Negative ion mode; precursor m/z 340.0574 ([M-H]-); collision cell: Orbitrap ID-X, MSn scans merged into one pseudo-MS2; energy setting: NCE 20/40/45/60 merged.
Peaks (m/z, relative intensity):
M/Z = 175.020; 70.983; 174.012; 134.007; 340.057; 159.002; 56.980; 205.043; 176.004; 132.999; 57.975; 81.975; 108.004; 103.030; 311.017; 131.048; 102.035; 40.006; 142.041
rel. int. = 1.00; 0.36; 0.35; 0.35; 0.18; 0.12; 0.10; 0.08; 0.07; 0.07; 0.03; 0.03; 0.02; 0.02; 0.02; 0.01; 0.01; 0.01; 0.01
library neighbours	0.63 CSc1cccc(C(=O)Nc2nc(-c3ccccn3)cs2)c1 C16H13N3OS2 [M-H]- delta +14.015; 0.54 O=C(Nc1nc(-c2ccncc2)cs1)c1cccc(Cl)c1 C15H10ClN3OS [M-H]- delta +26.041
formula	C17H15N3OS2
fragments	174.012 C8H4N3S-; 159.002 C8H3N2S-; 134.007 C7H4NS-
smiles	CCSc1ccc(C(=O)Nc2nc(-c3cccnc3)cs2)cc1
